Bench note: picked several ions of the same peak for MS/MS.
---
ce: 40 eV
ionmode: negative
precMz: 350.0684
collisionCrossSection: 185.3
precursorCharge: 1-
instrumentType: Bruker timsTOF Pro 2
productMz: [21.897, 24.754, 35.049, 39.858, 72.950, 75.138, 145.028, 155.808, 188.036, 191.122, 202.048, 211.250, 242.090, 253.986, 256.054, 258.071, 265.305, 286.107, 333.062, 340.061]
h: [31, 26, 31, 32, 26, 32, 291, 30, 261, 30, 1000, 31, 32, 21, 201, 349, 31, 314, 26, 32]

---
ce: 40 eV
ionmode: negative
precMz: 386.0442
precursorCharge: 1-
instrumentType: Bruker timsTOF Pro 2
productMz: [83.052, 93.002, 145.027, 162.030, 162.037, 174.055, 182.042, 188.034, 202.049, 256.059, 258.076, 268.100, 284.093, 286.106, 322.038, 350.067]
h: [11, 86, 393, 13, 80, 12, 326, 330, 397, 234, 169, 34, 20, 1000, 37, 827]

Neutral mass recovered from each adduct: 351.0757 from 350.0684 as [M-H]-; 351.0748 from 386.0442 as [M+Cl]-.
Molecular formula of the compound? C14H16F3NO4S. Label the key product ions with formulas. from the [M+Cl]- precursor, 350.067 C14H15F3NO4S-; 286.106 C14H15F3NO2-; 202.049 C9H7F3NO-; 188.034 C8H5F3NO-; 145.027 C7H4F3-. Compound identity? N-[(4-hydroxy-1,1-dioxo-1lambda6-thian-4-yl)methyl]-3-(trifluoromethyl)benzamide. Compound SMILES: O=C(NCC1(O)CCS(=O)(=O)CC1)c1cccc(C(F)(F)F)c1.
